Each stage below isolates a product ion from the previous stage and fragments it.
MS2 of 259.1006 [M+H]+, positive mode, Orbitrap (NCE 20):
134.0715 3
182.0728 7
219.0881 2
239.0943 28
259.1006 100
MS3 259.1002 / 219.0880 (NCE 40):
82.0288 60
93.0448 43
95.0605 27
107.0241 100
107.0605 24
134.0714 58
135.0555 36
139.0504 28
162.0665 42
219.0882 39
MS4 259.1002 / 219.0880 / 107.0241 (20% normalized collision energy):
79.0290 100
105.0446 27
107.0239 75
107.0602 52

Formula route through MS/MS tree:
C10H13F2N4O2+, minus F2H2 gives C10H11N4O2+, minus C5H8N2O gives C5H3N2O+
{"formula": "C10H12F2N4O2", "smiles": "Cn1c(NCC(C)(F)F)c(C#N)c(=O)n(C)c1=O"}
